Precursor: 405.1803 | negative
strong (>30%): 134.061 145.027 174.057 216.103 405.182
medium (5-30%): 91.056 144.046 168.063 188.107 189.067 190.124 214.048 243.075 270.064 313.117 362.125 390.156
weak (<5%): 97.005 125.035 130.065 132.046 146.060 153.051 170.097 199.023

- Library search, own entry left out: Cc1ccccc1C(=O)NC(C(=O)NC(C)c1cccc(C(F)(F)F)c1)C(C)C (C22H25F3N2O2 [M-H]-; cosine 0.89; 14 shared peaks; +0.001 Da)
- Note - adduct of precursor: [M-H]-
- Monoisotopic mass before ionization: 406.1868
- Formulas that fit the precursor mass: C19H26F4N2O3 (-0.9 ppm), C22H25F3N2O2 (+1.9 ppm), C20H30F3O3P (-2.2 ppm), C17H28F2N4O3S (+6.3 ppm); 117 CHNOPSFCl formulas within 10 ppm
- Molecular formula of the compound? C22H25F3N2O2
- What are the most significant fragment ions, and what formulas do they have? 216.103 C13H14NO2-; 174.057 C10H8NO2-; 145.027 C7H4F3-
- Groups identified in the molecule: amide, benzene ring, trifluoromethyl
- Canonical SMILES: Cc1ccccc1C(=O)NC(C(=O)NC(C)c1ccc(C(F)(F)F)cc1)C(C)C
- Instrument: Bruker timsTOF Pro 2
- CE: 40 eV
- Collision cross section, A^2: 198.2
